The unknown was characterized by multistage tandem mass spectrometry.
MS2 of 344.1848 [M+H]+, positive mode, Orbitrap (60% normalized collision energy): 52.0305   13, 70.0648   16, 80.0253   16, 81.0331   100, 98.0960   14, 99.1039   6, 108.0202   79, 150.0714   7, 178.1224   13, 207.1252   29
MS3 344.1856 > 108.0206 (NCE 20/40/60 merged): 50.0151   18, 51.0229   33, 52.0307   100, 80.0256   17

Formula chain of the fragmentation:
C20H26NO4+ -(C14H22NO2)-> C6H4O2+
Q: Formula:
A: C20H25NO4
Q: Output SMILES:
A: CCOc1ccc(OCc2ccc(C(=O)N3CCC(C)CC3)o2)cc1
